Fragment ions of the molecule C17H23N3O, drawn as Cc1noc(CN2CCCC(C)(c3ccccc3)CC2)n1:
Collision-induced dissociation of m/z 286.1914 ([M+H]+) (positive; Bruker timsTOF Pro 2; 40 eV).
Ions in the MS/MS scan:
mz,intensity,formula
202.160,999,C14H20N+
91.055,201,C7H7+
105.070,96,C8H9+
117.071,92,C9H9+
131.086,83,C10H11+
145.102,60,C11H13+
96.082,32,C6H10N+
134.097,26,
70.066,21,C4H8N+
